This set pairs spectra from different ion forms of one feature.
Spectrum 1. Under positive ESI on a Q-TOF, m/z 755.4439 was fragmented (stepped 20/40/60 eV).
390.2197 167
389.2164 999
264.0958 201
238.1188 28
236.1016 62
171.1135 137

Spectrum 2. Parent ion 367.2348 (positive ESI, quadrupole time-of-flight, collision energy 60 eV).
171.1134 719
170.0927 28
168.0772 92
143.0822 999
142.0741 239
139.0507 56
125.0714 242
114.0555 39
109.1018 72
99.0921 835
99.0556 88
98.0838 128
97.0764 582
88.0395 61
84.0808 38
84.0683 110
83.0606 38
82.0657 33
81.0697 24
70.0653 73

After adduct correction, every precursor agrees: 366.2273 from 755.4439 as [2M+Na]+, 366.2275 from 367.2348 as [M+H]+.
Formula: C18H30N4O4
Fragments: from the [2M+Na]+ precursor, 389.2164 C18H30N4NaO4+; 264.0958 C10H15N3NaO4+; 236.1016 C9H15N3NaO3+; 171.1135 C8H15N2O2+
Smiles: CCOC(=O)N1CCN(CC(=O)NC(=O)NCCC2=CCCCC2)CC1
